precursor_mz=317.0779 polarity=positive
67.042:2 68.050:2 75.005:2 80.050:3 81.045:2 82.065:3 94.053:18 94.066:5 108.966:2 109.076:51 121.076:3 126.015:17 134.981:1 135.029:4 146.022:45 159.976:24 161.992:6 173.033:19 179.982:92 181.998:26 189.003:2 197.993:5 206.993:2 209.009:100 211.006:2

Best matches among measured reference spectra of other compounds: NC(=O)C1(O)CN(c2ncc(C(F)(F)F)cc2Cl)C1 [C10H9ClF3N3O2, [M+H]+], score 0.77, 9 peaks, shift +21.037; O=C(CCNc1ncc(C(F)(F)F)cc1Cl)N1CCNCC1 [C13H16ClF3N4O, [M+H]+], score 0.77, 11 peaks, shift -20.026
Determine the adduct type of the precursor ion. [M+H]+
Empirical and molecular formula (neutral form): C13H12ClF3N4
Connectivity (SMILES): Cn1cnc2c1CCN(c1ncc(C(F)(F)F)cc1Cl)C2
Instrument: Bruker timsTOF Pro 2
Collision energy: 60 eV
Collision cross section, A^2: 169.4
